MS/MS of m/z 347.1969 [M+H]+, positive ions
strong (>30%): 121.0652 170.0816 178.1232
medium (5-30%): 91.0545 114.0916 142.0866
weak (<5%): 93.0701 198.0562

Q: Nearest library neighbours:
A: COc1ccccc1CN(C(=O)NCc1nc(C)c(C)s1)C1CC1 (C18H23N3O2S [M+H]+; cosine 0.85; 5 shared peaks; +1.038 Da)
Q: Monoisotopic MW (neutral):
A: 346.1893
Q: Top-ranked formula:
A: C19H26N2O4
Q: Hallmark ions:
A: 91.0545 = benzyl/tropylium
Q: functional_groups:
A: amide; lactam; alcohol; methoxy; benzene ring
Q: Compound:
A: N-cyclopropyl-2-(3-hydroxy-2-oxoazepan-1-yl)-N-[(2-methoxyphenyl)methyl]acetamide
Q: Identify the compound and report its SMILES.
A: c1ccc(CN(C(=O)CN2CCCCC(O)C2=O)C2CC2)c(OC)c1
Q: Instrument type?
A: Bruker timsTOF Pro 2
Q: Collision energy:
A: 20 eV
Q: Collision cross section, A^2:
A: 179.2
